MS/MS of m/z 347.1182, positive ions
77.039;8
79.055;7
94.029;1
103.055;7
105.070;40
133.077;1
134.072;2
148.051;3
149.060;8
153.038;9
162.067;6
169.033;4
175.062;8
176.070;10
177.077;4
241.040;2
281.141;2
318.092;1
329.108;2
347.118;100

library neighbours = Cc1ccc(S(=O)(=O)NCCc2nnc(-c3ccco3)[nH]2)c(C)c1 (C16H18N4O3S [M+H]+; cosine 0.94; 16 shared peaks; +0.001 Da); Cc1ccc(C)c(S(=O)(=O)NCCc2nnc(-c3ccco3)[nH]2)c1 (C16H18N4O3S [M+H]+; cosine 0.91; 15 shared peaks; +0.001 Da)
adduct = [M+H]+
neutral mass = 346.1100
formula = C16H18N4O3S
groups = sulfonamide, benzene ring, furan
smiles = Cc1ccc(S(=O)(=O)NCCc2nnc(-c3ccco3)[nH]2)cc1C
instrument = Bruker timsTOF Pro 2
collision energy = stepped 20/40/60 eV
ccs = 182.3
